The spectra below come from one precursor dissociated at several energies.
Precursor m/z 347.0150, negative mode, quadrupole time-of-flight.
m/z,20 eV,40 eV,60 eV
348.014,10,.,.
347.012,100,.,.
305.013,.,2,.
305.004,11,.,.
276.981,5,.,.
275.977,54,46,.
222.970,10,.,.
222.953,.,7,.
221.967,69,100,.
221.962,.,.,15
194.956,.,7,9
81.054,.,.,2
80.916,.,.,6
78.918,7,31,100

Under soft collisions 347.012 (C14H12BrN4O2-) leads; under hard collisions 78.918 (Br-) leads.
Adduct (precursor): [M-H]-. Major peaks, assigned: 305.004 C12H10BrN4O-, 275.977 C11H7BrN3O-, 221.967 C8H5BrN3-, 78.918 Br-. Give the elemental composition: C14H13BrN4O2. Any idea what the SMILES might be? CC(=O)N1CC(C(=O)Nc2ccc3cc(Br)cnc3n2)C1.
